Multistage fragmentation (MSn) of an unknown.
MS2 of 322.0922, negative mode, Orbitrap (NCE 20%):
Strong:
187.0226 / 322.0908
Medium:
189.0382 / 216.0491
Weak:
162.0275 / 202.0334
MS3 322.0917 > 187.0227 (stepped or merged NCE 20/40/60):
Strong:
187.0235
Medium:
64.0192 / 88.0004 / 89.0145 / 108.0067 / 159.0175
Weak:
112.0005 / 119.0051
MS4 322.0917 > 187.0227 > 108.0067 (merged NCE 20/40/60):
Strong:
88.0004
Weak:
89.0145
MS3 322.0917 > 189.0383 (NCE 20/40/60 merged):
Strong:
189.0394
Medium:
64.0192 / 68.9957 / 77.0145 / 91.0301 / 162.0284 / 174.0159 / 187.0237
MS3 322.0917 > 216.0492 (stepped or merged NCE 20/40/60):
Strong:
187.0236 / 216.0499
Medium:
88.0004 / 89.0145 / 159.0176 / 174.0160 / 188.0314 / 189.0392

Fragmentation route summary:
C14H11F3N5O- -(C8H9NO)-> C6H2F3N4-
C14H11F3N5O- -(C8H7NO)-> C6H4F3N4-
C14H11F3N5O- -(C7H6O)-> C7H5F3N5-
1. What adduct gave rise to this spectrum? [M-H]-
2. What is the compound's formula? C14H12F3N5O
3. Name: 1-phenyl-2-{[3-(trifluoromethyl)-[1,2,4]triazolo[4,3-b]pyridazin-6-yl]amino}ethan-1-ol
4. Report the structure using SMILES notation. c1(NCC(O)c2ccccc2)ccc2nnc(C(F)(F)F)n2n1
